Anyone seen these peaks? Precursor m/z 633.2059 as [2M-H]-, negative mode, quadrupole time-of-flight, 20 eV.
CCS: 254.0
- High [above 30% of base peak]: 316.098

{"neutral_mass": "317.1063", "formula": "C17H16FNO4", "precursor_ion": "C34H31F2N2O8-", "rdbe": "10"}
